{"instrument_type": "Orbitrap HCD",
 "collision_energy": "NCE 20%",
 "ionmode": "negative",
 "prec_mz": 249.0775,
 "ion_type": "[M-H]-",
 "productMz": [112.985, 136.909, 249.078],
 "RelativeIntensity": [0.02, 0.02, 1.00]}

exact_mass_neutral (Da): 250.0855
State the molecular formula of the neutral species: C14H10N4O
